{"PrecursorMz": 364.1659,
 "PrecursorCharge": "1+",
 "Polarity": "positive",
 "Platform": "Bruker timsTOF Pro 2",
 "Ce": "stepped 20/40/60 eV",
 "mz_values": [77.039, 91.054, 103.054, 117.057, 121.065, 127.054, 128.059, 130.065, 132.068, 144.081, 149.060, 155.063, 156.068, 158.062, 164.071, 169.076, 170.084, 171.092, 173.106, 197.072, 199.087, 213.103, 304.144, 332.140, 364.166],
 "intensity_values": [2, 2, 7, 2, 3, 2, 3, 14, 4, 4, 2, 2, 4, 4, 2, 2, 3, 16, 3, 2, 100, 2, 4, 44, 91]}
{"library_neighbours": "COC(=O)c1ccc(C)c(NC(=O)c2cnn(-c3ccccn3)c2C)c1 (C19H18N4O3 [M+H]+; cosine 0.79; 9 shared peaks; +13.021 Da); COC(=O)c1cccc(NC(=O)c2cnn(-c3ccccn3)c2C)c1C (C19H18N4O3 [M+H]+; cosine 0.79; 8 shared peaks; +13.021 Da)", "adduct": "[M+H]+", "neutral_mass": "363.1583", "candidate_formulas": "C21H21N3O3 (+0.9 ppm), C12H26N7O2PS (-5.5 ppm), C19H20F3N3O (+7.6 ppm); 70 CHNOPSFCl formulas within 10 ppm", "formula": "C21H21N3O3", "precursor_ion": "C21H22N3O3+", "fragments": "332.140 C20H18N3O2+; 304.144 C19H18N3O+; 199.087 C12H11N2O+; 171.092 C11H11N2+; 170.084 C11H10N2+; 156.068 C10H8N2+; 103.054 C8H7+", "smiles": "COC(=O)c1ccc(C)c(NC(=O)c2ccc(-n3nc(C)cc3C)cc2)c1"}
